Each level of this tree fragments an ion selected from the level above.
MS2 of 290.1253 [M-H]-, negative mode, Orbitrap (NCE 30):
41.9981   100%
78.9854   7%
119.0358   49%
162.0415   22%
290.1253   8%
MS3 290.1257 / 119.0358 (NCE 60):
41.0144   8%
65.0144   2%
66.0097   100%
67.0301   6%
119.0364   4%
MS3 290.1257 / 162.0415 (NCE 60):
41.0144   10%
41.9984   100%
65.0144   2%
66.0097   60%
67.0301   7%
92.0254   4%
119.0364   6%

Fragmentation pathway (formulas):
C13H16N5O3-, minus C8H13NO3 gives C5H3N4-
C13H16N5O3-, minus C7H12O2 gives C6H4N5O-
Formula	C13H17N5O3
Smiles	CCC(CC)(CNC(=O)c1nc2ncccn2n1)C(=O)O
